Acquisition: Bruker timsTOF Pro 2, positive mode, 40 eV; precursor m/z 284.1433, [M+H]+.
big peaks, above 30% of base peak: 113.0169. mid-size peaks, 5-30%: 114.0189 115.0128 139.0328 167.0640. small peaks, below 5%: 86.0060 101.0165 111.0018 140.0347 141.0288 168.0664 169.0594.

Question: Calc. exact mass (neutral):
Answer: 283.1354
Question: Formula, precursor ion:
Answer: C13H22N3O2S+
Question: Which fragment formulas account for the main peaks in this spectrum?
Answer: 167.0640 C8H11N2S+; 139.0328 C6H7N2S+; 113.0169 C4H5N2S+
Question: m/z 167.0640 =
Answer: C8H11N2S+
Question: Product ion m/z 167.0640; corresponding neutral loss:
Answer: C5H11NO2
Question: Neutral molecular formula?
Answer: C13H21N3O2S
Question: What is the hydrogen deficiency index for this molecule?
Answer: 5
Question: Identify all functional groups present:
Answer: alcohol; secondary amine; aniline nitrogen; piperidine; thiazole
Question: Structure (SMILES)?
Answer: OCC1(NC2CCN(c3nccs3)CC2)CCOC1
